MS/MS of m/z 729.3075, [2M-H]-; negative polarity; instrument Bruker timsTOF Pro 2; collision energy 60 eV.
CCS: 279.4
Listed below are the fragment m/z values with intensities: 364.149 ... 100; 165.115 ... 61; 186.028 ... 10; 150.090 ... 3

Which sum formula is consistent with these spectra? C16H18F3N7. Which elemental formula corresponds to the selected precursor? C32H35F6N14-. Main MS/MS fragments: 165.115 C8H13N4-. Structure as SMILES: c1(N(C)C)n[nH]c(C2CCN(c3ccc(C(F)(F)F)c(C#N)n3)CC2)n1.
